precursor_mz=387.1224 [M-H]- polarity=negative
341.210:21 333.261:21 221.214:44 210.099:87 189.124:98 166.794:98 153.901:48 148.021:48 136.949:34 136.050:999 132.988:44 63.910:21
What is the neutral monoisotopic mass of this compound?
388.1302
Which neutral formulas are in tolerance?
C19H21ClN4O3 (-1.4 ppm), C11H19F3N6O6 (-5.5 ppm), C14H27Cl2FN4OS (+7.8 ppm), C17H18ClFN8 (-7.8 ppm), C19H21ClF4N2 (-8.4 ppm); 140 CHNOPSFCl formulas within 10 ppm
Anyone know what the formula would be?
C19H21ClN4O3
Which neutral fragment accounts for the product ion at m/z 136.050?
C13H14ClNO2
2D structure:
CC(C)C(=O)Nc1cc(C(=O)NCCNC(=O)c2ccc(Cl)cc2)ccn1
Which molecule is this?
4-chloro-N-(2-{[2-(2-methylpropanamido)pyridin-4-yl]formamido}ethyl)benzamide
Instrument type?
Bruker timsTOF Pro 2
Which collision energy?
60 eV
CCS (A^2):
207.9
